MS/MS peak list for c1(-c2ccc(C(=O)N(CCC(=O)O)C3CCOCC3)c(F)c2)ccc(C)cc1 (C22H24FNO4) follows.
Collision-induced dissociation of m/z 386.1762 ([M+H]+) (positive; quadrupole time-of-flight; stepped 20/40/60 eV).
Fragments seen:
165.070 ... 76, 170.053 ... 146, 185.076 ... 39, 213.072 ... 1000, 284.108 ... 23, 302.119 ... 39, 386.176 ... 25
